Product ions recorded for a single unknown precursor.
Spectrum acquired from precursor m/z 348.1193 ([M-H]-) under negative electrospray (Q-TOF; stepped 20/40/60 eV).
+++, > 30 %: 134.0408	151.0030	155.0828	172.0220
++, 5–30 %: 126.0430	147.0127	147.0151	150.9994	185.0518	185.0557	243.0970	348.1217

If [M-H]- is correct, the neutral compound is 348.1193 + 1.0073 = 349.1266 Da.
76 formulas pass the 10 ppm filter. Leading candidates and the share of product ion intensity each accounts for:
C17H20FN3O2S +1.6 ppm, 100%
C14H21F2N3O3S -1.7 ppm, 93%
C15H22F2NO4P +3.2 ppm, 96%
C14H18F3N3O4 +4.7 ppm, 96%
C13H20FN3O7 -5.6 ppm, 89%
Consensus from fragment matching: C17H20FN3O2S (+1.6 ppm error, RDBE 9).
Annotated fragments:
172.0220 C10H6NS-, loss of C7H13FN2O2
155.0828 C7H11N2O2-, loss of C10H8FNS
126.0430 C5H6N2O2-, loss of C12H13FNS
Parts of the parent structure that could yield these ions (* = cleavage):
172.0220 *c1csc(Cc2ccccc2*)n1
155.0828 *C(=O)N(CC)CC(=O)NCC
Solution: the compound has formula C17H20FN3O2S and SMILES CCNC(=O)CN(CC)C(=O)c1csc(Cc2ccccc2F)n1.
